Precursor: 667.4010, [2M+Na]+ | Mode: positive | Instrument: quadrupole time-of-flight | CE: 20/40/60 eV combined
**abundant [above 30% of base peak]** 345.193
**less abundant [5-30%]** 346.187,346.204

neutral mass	322.2045
formula	C21H26N2O
fragments	345.193 C21H26N2NaO+
